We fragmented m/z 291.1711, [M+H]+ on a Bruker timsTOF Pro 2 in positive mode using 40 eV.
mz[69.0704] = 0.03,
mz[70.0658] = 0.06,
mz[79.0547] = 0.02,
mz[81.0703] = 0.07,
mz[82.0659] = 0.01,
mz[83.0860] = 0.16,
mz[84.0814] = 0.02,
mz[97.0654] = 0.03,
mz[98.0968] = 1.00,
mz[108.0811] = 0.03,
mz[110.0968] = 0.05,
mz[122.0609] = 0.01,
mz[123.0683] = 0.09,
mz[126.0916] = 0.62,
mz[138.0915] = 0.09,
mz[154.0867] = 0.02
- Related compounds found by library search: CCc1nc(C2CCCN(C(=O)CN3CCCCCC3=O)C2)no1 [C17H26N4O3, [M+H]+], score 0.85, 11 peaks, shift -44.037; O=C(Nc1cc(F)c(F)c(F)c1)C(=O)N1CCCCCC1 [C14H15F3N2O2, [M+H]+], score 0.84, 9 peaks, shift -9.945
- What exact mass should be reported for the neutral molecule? 290.1630
- Predicted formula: C16H22N2O3
- SMILES: COc1ccc(C)cc1NC(=O)C1(C)CCCCNC1=O
